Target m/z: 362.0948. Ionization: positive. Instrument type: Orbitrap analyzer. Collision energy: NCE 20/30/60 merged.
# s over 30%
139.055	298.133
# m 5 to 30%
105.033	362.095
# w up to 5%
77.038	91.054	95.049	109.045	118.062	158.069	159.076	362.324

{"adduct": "[M+Na]+", "formula": "C15H18FN3O3S", "name": "3-[(3-fluoro-4-methoxyphenyl)methanesulfonyl]-5H,6H,7H,8H,9H-[1,2,4]triazolo[4,3-a]azepine", "smiles": "c12nnc(S(=O)(=O)Cc3ccc(OC)c(F)c3)n1CCCCC2"}
